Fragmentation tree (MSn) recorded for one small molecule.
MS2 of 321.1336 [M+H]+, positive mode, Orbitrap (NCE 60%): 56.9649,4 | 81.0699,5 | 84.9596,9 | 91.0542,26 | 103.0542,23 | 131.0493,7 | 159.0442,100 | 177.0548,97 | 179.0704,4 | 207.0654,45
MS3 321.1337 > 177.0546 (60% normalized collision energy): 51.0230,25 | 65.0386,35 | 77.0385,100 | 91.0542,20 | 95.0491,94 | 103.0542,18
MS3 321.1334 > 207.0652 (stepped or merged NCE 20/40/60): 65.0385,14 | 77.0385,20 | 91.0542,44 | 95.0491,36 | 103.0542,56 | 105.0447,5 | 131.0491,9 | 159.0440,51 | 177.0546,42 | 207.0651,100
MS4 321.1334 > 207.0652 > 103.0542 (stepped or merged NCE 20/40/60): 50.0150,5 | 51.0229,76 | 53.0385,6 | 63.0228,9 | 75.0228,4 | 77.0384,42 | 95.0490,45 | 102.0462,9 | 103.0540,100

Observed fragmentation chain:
C17H21O6+ -(C7H12O3)-> C10H9O3+
C17H21O6+ -(C6H10O2)-> C11H11O4+ -(C3H4O4)-> C8H7+
1. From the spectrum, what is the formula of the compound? C17H20O6
2. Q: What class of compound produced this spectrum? Isobenzofuranones
3. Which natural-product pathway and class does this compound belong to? Polyketides / Cyclic polyketides
4. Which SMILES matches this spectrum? COc1c(C)c2c(c(O)c1CC=C(C)CCC(=O)O)C(=O)OC2
5. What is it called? mycophenolic acid
